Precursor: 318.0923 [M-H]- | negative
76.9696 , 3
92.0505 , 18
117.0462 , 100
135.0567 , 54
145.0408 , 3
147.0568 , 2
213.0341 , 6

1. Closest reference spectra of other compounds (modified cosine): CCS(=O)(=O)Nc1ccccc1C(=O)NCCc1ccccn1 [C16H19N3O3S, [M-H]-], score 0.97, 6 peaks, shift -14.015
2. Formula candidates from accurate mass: C7H19ClFN7O2S (+0.7 ppm), C9H23Cl2N5OS (-1.4 ppm), C15H17N3O3S (+1.6 ppm), C14H19ClFNO4 (+2.9 ppm), C18H13F4N (+3.6 ppm); 59 CHNOPSFCl formulas within 10 ppm
3. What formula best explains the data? C15H17N3O3S
4. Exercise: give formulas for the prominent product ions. 213.0341 C8H9N2O3S-, 145.0408 C8H5N2O-, 135.0567 C7H7N2O-, 117.0462 C7H5N2-, 92.0505 C6H6N-
5. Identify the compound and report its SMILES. CS(=O)(=O)Nc1ccccc1C(=O)NCCc1ccccn1
6. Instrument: Bruker timsTOF Pro 2
7. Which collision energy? 40 eV
8. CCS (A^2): 170.6
